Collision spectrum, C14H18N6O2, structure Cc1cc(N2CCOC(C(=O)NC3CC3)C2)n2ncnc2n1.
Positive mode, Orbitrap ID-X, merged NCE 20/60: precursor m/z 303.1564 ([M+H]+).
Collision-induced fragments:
strong (>30%): 303.1566
medium (5-30%): 109.0507 149.0821 162.0773 176.0930
weak (<5%): 134.0711 149.0694 218.1037
